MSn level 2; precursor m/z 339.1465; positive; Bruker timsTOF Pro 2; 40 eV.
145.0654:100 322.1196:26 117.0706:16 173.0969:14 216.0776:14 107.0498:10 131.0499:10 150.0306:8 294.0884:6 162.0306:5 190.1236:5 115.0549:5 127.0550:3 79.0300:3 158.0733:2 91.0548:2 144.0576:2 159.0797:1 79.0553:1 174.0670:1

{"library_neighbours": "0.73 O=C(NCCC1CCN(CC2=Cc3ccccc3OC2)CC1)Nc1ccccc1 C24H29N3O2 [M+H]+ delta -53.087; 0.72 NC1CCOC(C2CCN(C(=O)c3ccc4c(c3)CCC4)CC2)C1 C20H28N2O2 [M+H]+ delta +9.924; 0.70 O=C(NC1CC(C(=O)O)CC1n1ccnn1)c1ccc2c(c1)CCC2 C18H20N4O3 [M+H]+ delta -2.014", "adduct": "[M+H]+", "candidate_formulas": "C18H18N4O3 (+3.9 ppm), C10H19F5N4O3 (+4.4 ppm), C16H20F2N4S (+4.6 ppm); 51 CHNOPSFCl formulas within 10 ppm", "formula": "C18H18N4O3", "smiles": "NC(=O)c1nccnc1C(=O)N1CCC2(CCc3ccccc3O2)C1", "name": "3-({3,4-dihydrospiro[1-benzopyran-2,3'-pyrrolidin]-1'-yl}carbonyl)pyrazine-2-carboxamide"}
